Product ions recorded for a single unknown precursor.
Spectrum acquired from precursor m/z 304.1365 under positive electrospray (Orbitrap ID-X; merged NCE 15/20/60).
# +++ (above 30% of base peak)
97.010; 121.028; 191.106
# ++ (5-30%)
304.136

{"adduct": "[M+H]+", "formula": "C17H21NO2S", "smiles": "CC(C)CCOc1ccc(C(=O)NCc2cccs2)cc1"}
